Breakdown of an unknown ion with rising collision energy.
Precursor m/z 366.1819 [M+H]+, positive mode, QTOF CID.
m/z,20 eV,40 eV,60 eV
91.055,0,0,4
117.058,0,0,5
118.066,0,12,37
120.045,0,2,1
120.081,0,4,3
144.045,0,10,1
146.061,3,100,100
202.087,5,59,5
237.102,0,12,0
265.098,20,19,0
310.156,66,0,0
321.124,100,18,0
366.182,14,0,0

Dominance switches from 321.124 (C19H17N2O3+) to 146.061 (C9H8NO+) across the collision energy range.
Assigned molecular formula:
C21H23N3O3
What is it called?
N-[3-(ethylcarbamoyl)phenyl]-1-propanoyl-2,3-dihydro-1H-indole-5-carboxamide
Deduced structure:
CCNC(=O)c1cccc(NC(=O)c2ccc3c(c2)CCN3C(=O)CC)c1
